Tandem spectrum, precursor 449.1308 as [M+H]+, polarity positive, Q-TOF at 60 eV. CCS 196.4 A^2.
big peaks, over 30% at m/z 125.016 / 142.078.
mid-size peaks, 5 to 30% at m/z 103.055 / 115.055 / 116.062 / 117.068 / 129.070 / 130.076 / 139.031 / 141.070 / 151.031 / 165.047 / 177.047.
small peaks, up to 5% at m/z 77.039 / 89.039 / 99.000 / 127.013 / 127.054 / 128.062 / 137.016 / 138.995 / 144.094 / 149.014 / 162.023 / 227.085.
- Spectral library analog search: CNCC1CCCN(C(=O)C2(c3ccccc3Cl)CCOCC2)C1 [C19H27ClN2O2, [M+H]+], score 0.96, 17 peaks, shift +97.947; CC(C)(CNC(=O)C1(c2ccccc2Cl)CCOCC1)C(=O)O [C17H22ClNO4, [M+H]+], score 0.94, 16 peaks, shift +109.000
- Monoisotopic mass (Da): 448.1224
- Predicted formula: C22H25ClN2O4S
- DBE: 11
- Annotation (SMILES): N(C)S(=O)(=O)c1cccc2c1CCN(C(=O)C1(c3ccccc3Cl)CCOCC1)C2
